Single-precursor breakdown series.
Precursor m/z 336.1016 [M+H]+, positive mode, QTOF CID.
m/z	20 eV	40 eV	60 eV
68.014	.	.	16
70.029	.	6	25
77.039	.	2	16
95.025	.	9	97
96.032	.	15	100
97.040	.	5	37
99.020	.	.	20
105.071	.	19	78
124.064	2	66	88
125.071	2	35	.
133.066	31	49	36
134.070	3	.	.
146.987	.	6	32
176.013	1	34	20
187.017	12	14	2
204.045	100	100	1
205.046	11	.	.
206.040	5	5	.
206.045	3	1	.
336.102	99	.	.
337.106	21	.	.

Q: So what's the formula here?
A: C15H17N3O4S
Q: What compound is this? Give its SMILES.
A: C1CCn2ncc(S(=O)(=O)NC3CCc4c(O)cccc43)c2O1
